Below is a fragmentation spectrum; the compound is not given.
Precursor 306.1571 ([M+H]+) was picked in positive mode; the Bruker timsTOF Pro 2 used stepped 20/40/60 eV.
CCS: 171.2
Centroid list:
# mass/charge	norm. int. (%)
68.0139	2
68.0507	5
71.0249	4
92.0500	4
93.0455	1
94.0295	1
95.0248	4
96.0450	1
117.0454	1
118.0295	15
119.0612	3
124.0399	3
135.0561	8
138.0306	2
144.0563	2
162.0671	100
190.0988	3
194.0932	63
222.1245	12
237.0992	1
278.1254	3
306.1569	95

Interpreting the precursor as [M+H]+ gives M = 306.1571 - 1.0073, i.e. 305.1498 Da.
Note: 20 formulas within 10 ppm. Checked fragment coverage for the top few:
C14H19N5O3 +3.4 ppm, 100%
C12H16FN9 -4.7 ppm, 64%
C19H19N3O -9.8 ppm, 65%
The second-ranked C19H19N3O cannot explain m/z 194.0932, whereas C14H19N5O3 assigns it as C9H12N3O2+.
Fragments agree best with C14H19N5O3, which has 8 rings plus double bonds and a +3.4 ppm error.
My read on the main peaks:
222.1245 C11H16N3O2+, loss of C3H4N2O
194.0932 C9H12N3O2+, loss of C5H8N2O
162.0671 C8H8N3O+, loss of C6H12N2O2
135.0561 C7H7N2O+, loss of C7H13N3O2
118.0295 C7H4NO+, loss of C7H16N4O2
71.0249 C2H3N2O+, loss of C12H17N3O2
68.0507 C4H6N+, loss of C10H14N4O3
Substructures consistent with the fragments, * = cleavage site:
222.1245 *C1CC(OC)CN1c1cc(OCC)ncn1
71.0249 *c1nnc(*)o1
Annotation: Cc1nnc(C2CC(OC)CN2c2cc(OCC)ncn2)o1, C14H19N5O3
